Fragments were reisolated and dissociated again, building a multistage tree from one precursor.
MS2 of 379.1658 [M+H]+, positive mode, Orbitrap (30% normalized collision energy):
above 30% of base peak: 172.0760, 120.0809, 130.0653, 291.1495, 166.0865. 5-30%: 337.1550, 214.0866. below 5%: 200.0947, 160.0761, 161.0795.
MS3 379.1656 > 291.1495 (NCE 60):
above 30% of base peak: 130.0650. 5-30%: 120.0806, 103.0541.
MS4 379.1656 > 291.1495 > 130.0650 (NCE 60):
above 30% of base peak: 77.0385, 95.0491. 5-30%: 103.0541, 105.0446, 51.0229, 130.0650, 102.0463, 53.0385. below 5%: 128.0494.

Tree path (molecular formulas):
C22H23N2O4+ -(C3H4O3)-> C19H19N2O+ -(C10H11NO)-> C9H8N+
Neutral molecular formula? C22H22N2O4. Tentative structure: CC(=O)c1cn(CCC(=O)NC(Cc2ccccc2)C(=O)O)c2ccccc12. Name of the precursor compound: EiM08-13451.
